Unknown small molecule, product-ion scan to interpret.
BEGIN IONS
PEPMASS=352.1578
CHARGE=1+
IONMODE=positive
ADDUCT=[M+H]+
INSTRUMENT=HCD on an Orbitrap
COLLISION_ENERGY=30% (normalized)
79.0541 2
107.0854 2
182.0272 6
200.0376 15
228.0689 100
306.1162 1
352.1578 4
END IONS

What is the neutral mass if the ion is [M+H]+? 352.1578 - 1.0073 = 351.1505 Da.
Elemental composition C18H25NO4S (+0.3 ppm, RDBE 7), picked from 26 formulas within 5 ppm.
What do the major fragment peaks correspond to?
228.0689 C10H14NO3S+, loss of C8H12O
200.0376 C8H10NO3S+, loss of C10H16O
182.0272 C8H8NO2S+, loss of C10H18O2
Parts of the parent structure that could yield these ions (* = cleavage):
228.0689 *Nc1sc(C(C)=O)c(C)c1C(=O)OCC
200.0376 *Nc1sc(C(C)=O)c(C)c1C(=O)O*
Structure: CCOC(=O)c1c(NC(=O)CCC2CCCC2)sc(C(C)=O)c1C (C18H25NO4S).
